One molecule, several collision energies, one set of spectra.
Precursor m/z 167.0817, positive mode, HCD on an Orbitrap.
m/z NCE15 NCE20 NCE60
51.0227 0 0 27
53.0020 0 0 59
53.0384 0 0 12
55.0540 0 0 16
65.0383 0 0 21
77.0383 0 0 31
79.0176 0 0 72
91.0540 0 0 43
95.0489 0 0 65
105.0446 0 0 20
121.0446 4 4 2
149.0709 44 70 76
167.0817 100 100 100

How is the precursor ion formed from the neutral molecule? [M+H]+. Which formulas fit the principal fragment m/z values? 149.0709 C8H9N2O+; 105.0446 C6H5N2+; 55.0540 C4H7+; 53.0384 C4H5+. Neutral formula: C8H10N2O2. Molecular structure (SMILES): O=C(O)c1cc2n(n1)CCCC2.
